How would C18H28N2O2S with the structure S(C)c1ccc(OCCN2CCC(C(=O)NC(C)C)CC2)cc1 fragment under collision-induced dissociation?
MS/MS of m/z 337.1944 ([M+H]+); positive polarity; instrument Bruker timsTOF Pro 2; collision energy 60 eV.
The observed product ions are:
68.0502	18
80.0503	29
82.0659	76
83.0733	24
91.0550	21
94.0661	15
96.0816	100
108.0816	24
110.0608	14
110.0972	38
112.0759	13
114.0923	24
120.0576	20
137.1076	12
138.0919	59
139.0217	16
Collision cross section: 188.7
